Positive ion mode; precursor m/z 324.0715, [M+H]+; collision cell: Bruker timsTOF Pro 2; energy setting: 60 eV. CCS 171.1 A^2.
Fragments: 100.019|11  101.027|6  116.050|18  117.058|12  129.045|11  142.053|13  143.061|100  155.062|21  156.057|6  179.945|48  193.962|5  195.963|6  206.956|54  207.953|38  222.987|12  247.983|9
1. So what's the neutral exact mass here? 323.0633
2. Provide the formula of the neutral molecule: C14H18BrN3O
3. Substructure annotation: alcohol, tertiary amine, aniline nitrogen, nitrile, benzene ring, piperazine, aryl bromide
4. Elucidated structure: N#Cc1ccc(N2CCN(CC(C)O)CC2)c(Br)c1
